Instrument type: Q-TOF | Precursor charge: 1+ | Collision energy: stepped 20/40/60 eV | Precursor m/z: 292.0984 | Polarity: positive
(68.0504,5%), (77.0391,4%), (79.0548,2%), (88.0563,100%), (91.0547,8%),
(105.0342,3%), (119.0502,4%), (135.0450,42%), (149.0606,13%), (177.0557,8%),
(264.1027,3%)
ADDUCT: [M+H-NH3]+
FRAGMENTS: 91.0547 C7H7+, 88.0563 C4H7FN+, 68.0504 C4H6N+
FORMULA: C15H17FN2O4
GROUPS: amide, benzene ring, pyrrolidine
SMILES: NC(=O)C1CC(F)CN1C(=O)CCc1cccc2c1OCO2
